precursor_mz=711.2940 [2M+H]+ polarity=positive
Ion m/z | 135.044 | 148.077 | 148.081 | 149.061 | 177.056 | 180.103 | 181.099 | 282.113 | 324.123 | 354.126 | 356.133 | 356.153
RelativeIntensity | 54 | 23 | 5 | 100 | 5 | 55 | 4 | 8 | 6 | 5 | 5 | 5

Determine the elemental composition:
C20H21NO5
Elucidated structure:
O(C)C(=O)c1ccc(CN(C)C(=O)CCc2ccc3c(c2)OCO3)cc1
Instrument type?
Bruker timsTOF Pro 2
CE:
60 eV
CCS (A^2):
263.6
